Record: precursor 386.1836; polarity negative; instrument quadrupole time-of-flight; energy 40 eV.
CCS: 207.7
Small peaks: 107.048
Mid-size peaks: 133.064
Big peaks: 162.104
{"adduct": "[M+HCOO]-", "formula": "C18H23N5O2", "fragments": "162.104 C9H12N3-", "groups": "urea, pyridine, pyrrolidine", "name": "3-[(2-ethoxypyridin-3-yl)methyl]-1-[6-(pyrrolidin-1-yl)pyridin-3-yl]urea", "smiles": "CCOc1ncccc1CNC(=O)Nc1ccc(N2CCCC2)nc1"}
